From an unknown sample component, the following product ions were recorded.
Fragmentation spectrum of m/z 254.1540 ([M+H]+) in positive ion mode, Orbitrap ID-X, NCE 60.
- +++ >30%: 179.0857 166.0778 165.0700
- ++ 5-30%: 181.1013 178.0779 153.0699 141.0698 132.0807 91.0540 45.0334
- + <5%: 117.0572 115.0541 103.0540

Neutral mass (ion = [M+H]+): 254.1540 - 1.0073 = 253.1467 Da.
Considering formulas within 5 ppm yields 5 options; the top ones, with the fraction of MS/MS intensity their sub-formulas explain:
C17H19NO +0.2 ppm, 100%
C9H21ClFN5 -0.9 ppm, 0%
C7H17F2N7O +1.8 ppm, 98%
C9H23N3O3S +2.8 ppm, 2%
C14H20FNO2 -4.3 ppm, 8%
Chosen: C17H19NO. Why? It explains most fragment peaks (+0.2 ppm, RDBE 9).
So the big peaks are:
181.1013 C14H13+, loss of C3H7NO
179.0857 C14H11+, loss of C3H9NO
178.0779 C14H10+, loss of C3H10NO
166.0778 C13H10+, loss of C4H10NO
165.0700 C13H9+, loss of C4H11NO
153.0699 C12H9+, loss of C5H11NO
141.0698 C11H9+, loss of C6H11NO
These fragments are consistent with Nefopam, C17H19NO (c1cccc2c1CN(C)CCOC2c1ccccc1).
